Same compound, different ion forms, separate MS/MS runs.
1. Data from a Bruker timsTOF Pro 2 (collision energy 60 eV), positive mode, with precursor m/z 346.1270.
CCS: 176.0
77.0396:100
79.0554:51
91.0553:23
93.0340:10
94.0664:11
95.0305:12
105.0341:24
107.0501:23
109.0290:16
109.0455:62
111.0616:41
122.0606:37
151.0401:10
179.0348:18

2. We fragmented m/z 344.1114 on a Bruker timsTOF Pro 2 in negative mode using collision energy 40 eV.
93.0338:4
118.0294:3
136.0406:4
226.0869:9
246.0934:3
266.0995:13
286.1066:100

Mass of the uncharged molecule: 345.1197 from 346.1270 as [M+H]+, 345.1187 from 344.1114 as [M-H]-.
Formula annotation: C16H18F3NO4. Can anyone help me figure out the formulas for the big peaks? from the [M+H]+ precursor, 179.0348 C9H7O4+; 122.0606 C7H8NO+; 93.0340 C6H5O+. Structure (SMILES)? O=C(O)COc1cccc(C(=O)NC2CCCCC2C(F)(F)F)c1. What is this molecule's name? rac-2-(3-{[(1R,2S)-2-(trifluoromethyl)cyclohexyl]carbamoyl}phenoxy)acetic acid.
